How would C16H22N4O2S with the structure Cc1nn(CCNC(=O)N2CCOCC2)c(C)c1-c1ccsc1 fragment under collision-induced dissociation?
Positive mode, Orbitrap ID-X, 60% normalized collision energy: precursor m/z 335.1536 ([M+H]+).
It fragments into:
Big peaks (30-100%): [70.029 [C3H4NO+] / 157.097 [C7H13N2O2+] / 205.079 [C11H13N2S+] / 248.085 [C12H14N3OS+]]
Mid-size peaks (5-30%): [114.055 [C5H8NO2+] / 164.053 / 179.064 [C9H11N2S+]]
Small peaks (0-5%): [42.034 [C2H4N+] / 68.049 [C4H6N+] / 70.065 [C4H8N+] / 88.076 [C4H10NO+] / 110.006 / 123.026 / 131.073 / 149.029 / 172.100 / 178.056 [C9H10N2S+] / 190.056 [C10H10N2S+] / 191.063 [C10H11N2S+] / 207.059]
